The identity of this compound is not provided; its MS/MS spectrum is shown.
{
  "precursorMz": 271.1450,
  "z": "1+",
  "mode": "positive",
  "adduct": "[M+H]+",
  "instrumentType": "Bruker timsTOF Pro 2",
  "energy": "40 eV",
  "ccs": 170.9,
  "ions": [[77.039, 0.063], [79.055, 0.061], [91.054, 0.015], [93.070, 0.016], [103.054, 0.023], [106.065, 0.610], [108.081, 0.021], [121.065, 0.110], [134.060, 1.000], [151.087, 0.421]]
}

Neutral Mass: 270.1368
Precursor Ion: C16H19N2O2+
Formula: C16H18N2O2
Rdbe: 9
Smiles: Cc1ccc(C(=O)NC2CCCc3occc32)c(C)n1
Name: 2,6-dimethyl-N-(4,5,6,7-tetrahydro-1-benzofuran-4-yl)pyridine-3-carboxamide
